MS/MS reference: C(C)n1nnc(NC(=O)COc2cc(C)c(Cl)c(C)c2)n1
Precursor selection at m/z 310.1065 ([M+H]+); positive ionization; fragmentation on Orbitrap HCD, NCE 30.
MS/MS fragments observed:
+++, > 30 %: m/z 169.0417 [C9H10ClO+], 114.0774 [C3H8N5+], 154.0724 [C5H8N5O+]
++, 5–30 %: m/z 126.0410 [C3H4N5O+], 155.0802 [C5H9N5O+], 141.0466 [C8H10Cl+], 292.0963 [C13H15ClN5O+], 86.0461 [CH4N5+], 126.0774 [C4H8N5+], 133.0649 [C9H9O+], 196.0525 [C10H11ClNO+], 167.0372, 236.0587
+, ≤ 5 %: m/z 85.0634, 105.0698 [C8H9+], 157.0414 [C8H10ClO+]
